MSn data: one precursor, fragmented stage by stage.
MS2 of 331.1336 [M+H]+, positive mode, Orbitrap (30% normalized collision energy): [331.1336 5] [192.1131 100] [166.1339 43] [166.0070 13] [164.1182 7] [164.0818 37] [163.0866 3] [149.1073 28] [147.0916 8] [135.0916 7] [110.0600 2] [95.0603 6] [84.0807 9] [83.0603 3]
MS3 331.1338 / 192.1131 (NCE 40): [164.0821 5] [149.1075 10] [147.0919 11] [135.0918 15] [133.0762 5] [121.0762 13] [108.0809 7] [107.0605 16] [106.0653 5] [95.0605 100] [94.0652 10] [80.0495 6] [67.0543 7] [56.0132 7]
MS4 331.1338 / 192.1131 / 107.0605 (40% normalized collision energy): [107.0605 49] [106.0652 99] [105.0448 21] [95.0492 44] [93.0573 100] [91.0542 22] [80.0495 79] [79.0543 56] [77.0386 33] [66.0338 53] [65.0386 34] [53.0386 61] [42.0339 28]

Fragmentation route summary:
C15H19N6OS+, minus C5H5N3S gives C10H14N3O+, minus C4H7NO gives C6H7N2+
1. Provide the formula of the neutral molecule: C15H18N6OS
2. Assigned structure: Cc1nsc(NC(=O)N2CCC(c3cnn(C)c3)CC2)c1C#N
